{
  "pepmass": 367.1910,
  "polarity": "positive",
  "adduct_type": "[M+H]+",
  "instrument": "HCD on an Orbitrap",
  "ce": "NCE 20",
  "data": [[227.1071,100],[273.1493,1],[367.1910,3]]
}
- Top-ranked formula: C23H26O4
- What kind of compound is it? Benzopyrans / 1-benzopyrans
- Give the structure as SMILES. CC1(C)CC(=O)C(C2C3=C(CC(C)(C)CC3=O)Oc3ccccc32)C(=O)C1
